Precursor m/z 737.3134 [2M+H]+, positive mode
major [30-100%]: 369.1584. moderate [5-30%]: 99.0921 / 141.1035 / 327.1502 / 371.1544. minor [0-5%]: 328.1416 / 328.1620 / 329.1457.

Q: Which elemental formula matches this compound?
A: C16H24N4O4S
Q: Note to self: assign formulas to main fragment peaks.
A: 141.1035 C7H13N2O+, 99.0921 C5H11N2+
Q: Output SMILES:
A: CC(=O)N1CCN(CC(=O)Nc2cc(S(N)(=O)=O)cc(C)c2C)CC1
Q: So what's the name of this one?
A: 2-(4-acetylpiperazin-1-yl)-N-(2,3-dimethyl-5-sulfamoylphenyl)acetamide
Q: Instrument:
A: Bruker timsTOF Pro 2
Q: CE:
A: stepped 20/40/60 eV
Q: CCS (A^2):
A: 257.0
